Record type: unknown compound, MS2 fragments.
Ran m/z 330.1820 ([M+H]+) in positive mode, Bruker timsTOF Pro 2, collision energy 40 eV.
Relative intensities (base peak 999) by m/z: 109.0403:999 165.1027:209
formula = C18H23N3O3
smiles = CCC(C)n1nc(C(=O)N2CCOc3ccc(OC)cc32)cc1C
